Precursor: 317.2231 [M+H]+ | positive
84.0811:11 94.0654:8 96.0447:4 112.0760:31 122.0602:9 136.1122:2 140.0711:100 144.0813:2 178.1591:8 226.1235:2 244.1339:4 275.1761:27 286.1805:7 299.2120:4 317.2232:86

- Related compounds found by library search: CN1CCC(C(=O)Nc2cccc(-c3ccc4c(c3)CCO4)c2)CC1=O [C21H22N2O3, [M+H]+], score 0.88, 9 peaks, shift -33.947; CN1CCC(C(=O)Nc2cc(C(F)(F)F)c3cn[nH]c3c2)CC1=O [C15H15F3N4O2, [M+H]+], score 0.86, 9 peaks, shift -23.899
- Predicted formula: C19H28N2O2
- What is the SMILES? CC(C)c1cccc(C(C)C)c1NC(=O)C1CCN(C)C(=O)C1
- Substance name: N-[2,6-bis(propan-2-yl)phenyl]-1-methyl-2-oxopiperidine-4-carboxamide
- MS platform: Bruker timsTOF Pro 2
- Which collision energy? 20/40/60 eV combined
- Collision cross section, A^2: 181.5
